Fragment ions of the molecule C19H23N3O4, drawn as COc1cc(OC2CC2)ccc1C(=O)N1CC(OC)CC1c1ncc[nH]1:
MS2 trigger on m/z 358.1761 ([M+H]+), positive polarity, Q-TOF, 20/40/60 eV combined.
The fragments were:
# Mass,norm. int.,label
103.055,6,C8H7+
119.061,4,C7H7N2+
135.081,5,C9H11O+
149.061,5,C9H9O2+
151.040,15,C8H7O3+
163.077,4,C10H11O2+
191.071,100,C11H11O3+
358.177,19,C19H24N3O4+
CCS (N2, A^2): 188.5
